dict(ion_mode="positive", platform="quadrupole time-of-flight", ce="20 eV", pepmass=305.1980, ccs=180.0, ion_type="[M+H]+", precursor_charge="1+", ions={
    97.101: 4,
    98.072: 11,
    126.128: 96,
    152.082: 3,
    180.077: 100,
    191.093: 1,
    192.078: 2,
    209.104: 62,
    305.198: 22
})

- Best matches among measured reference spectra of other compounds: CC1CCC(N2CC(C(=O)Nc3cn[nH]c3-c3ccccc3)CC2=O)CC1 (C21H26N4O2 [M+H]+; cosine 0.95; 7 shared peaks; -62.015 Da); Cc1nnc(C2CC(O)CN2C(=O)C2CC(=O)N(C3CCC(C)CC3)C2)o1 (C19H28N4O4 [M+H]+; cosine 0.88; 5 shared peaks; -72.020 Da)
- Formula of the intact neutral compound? C16H24N4O2
- Interpreted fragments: 209.104 C9H13N4O2+; 180.077 C8H10N3O2+; 126.128 C8H16N+
- rdbe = 7
- Elucidated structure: Cc1cc(NC(=O)C2CC(=O)N(C3CCCCCC3)C2)[nH]n1
